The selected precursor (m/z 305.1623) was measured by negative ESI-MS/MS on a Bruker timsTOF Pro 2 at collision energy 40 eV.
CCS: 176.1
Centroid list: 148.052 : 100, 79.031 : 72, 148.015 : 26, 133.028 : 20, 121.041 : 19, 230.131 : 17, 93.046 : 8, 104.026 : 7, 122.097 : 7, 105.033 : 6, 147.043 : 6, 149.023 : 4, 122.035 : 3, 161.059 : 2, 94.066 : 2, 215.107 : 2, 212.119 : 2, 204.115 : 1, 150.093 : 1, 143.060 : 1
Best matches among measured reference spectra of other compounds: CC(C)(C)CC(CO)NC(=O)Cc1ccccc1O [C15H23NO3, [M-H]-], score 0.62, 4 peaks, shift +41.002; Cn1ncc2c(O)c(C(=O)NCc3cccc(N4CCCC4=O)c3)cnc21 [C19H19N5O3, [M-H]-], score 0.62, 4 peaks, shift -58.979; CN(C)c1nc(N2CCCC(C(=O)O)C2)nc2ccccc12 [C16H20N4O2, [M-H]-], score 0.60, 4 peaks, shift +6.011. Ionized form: [M-H]-. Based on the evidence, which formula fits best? C15H22N4O3. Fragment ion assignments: 230.131 C13H16N3O-, 148.052 C7H6N3O-, 148.015 C6H2N3O2-, 93.046 C5H5N2-, 79.031 C4H3N2-. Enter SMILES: CCC1(CC)C(NC(=O)c2nccnc2C(N)=O)CC1OC. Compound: N2-(2,2-diethyl-3-methoxycyclobutyl)pyrazine-2,3-dicarboxamide.
